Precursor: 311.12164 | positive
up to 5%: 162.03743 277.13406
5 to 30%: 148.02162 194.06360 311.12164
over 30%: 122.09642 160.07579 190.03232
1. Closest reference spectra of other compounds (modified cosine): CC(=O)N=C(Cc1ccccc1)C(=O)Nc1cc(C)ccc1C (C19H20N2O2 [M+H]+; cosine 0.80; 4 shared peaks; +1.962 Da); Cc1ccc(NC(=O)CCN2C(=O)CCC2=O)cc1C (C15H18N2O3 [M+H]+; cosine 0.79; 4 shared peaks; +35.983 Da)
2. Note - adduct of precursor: [M+H]+
3. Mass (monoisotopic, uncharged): 310.1140
4. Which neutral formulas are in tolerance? C18H18N2OS (+1.2 ppm), C8H16F2N8OS (+2.5 ppm), C15H16F6 (-4.1 ppm), C17H23ClOS (-4.7 ppm); 22 CHNOPSFCl formulas within 5 ppm
5. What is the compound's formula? C18H18N2OS
6. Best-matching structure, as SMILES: Cc1cc(C)cc(NC(=O)CSc2c[nH]c3ccccc23)c1
7. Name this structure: N-(3,5-dimethylphenyl)-2-(1H-indol-3-ylsulfanyl)acetamide
8. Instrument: Orbitrap ID-X
9. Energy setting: NCE 15
